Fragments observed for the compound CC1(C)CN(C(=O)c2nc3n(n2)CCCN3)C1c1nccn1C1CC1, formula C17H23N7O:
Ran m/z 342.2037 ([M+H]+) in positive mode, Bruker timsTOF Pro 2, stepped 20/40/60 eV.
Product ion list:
107.0609:48 121.0765:22 122.0843:91 123.0307:32 151.0619:260 163.1236:999 180.0884:28
